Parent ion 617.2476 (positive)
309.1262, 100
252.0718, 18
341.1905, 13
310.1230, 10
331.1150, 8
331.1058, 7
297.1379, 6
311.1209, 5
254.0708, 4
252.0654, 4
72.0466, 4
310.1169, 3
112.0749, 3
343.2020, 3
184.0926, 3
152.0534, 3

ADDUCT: [2M+H]+
FORMULA: C15H20N2O3S
SMILES: CCN1CC(C(=O)N2CCOC(c3cccs3)C2)CC1=O
INSTRUMENT: Bruker timsTOF Pro 2
COLLISION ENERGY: stepped 20/40/60 eV
CCS: 240.6
